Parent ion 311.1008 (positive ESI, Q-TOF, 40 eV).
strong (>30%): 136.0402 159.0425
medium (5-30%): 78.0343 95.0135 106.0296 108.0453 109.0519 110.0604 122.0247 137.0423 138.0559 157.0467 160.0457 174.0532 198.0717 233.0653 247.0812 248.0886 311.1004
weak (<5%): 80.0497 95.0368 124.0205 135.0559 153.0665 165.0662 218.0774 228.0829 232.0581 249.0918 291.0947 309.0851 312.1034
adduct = [M+H]+
neutral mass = 310.0929
candidate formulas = C15H13F3N2O2 (+2.0 ppm), C12H14N4O6 (+7.1 ppm), C10H16F2N4O3S (+7.8 ppm); 60 CHNOPSFCl formulas within 10 ppm
formula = C15H13F3N2O2
precursor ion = C15H14F3N2O2+
fragments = 159.0425 C8H6F3+; 138.0559 C7H8NO2+; 136.0402 C7H6NO2+
groups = amide, methoxy, benzene ring, pyridine, trifluoromethyl
smiles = O=C(NCc1cccc(C(F)(F)F)c1)c1ccc(OC)nc1
